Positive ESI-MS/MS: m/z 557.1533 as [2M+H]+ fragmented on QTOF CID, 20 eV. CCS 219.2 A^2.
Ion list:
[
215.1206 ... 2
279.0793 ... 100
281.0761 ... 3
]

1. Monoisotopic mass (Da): 278.0725
2. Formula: C13H14N2O3S
